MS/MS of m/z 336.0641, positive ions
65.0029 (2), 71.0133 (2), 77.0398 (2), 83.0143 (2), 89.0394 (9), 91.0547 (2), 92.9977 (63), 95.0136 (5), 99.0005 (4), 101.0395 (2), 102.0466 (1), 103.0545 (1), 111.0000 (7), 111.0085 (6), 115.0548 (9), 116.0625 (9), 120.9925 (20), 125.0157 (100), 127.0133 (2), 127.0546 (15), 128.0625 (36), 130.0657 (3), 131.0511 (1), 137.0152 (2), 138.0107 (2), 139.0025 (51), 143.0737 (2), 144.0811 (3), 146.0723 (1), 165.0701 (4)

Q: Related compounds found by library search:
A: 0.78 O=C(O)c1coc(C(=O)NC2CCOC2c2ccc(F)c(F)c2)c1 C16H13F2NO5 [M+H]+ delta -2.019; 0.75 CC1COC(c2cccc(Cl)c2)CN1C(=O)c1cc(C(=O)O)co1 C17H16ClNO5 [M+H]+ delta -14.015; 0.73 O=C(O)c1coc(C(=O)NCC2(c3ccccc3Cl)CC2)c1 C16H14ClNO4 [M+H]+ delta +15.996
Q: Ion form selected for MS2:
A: [M+H]+
Q: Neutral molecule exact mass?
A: 335.0561
Q: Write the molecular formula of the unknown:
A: C16H14ClNO5
Q: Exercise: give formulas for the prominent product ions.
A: 139.0025 C6H3O4+; 125.0157 C7H6Cl+; 92.9977 C5HO2+
Q: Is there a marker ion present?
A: 125.0157 = chlorobenzyl
Q: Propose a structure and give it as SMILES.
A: O=C(O)c1coc(C(=O)NC2CCOC2c2ccc(Cl)cc2)c1
Q: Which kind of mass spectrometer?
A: Bruker timsTOF Pro 2
Q: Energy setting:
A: 60 eV
Q: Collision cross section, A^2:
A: 181.6
